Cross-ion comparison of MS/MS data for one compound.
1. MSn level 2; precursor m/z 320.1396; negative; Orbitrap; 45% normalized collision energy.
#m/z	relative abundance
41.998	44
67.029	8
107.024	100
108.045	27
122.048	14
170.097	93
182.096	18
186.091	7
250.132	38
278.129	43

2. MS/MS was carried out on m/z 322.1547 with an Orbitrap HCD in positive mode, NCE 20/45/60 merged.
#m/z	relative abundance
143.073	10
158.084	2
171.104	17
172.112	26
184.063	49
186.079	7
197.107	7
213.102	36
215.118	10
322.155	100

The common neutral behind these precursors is 321.1469 from 320.1396 as [M-H]-, 321.1474 from 322.1547 as [M+H]+.
Formula: C19H19N3O2
Fragments: from the [M+H]+ precursor, 215.118 C13H15N2O+; 213.102 C13H13N2O+; 184.063 C11H8N2O+; 172.112 C12H14N+; 171.104 C12H13N+
Smiles: CCCc1cc(C(=O)NN=Cc2ccc(C)o2)c2ccccc2n1
Name: N'-[(5-methyl-2-furyl)methylene]-2-propyl-4-quinolinecarbohydrazide
